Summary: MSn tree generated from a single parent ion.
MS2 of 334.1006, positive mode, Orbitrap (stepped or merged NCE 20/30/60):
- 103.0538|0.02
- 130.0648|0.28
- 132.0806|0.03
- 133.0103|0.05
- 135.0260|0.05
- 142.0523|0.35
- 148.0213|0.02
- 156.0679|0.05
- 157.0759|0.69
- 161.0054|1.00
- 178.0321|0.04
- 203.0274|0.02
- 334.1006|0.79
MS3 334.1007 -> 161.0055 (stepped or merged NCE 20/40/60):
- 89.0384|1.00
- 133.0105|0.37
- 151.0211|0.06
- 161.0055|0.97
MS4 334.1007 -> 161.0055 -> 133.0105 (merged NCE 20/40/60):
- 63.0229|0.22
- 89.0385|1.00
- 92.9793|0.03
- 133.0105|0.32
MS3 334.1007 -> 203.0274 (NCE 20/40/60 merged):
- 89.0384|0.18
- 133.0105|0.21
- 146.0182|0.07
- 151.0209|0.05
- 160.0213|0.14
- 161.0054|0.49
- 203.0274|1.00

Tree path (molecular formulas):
C19H16N3OS+ -(C10H11N3)-> C9H5OS+ -(CO)-> C8H5S+
C19H16N3OS+ -(C9H9N)-> C10H7N2OS+
1. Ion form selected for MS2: [M+H]+
2. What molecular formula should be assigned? C19H15N3OS
3. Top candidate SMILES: Cc1[nH]c2ccccc2c1C=NNC(=O)c1csc2ccccc12
4. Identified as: N'-[(2-methyl-1H-indol-3-yl)methylene]-1-benzothiophene-3-carbohydrazide
